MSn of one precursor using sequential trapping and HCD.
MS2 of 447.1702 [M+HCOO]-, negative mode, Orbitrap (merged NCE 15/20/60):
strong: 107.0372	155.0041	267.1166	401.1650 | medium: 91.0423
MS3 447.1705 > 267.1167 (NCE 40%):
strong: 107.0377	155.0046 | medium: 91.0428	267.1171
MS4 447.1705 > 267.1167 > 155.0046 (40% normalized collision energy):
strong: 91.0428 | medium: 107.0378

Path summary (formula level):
C21H27N4O5S- -(C8H8N2O3)-> C13H19N2O2S- -(C7H14N)-> C6H5NO2S-
{"formula": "C20H26N4O3S", "smiles": "CC1CC(C)CN(S(=O)(=O)c2ccc(NC(=O)NCc3cccnc3)cc2)C1"}
